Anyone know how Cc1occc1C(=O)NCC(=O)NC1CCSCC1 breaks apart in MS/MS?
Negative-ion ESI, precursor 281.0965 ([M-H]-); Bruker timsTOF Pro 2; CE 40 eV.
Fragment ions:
strong (>30%): 81.035 [C5H5O-] 199.054 [C8H11N2O2S-]
medium (5-30%): 94.030 [C5H4NO-] 99.019 [C3H3N2O2-] 108.044 [C6H6NO-] 124.040 [C6H6NO2-] 125.071 [C6H9N2O-] 127.088 [C6H11N2O-] 138.055 [C7H8NO2-] 164.035 [C8H6NO3-] 171.059 [C7H11N2OS-] 173.075 [C7H13N2OS-]
weak (<5%): 73.041 [C2H5N2O-] 98.060 [C5H8NO-] 153.068 235.106 [C12H15N2O3-]
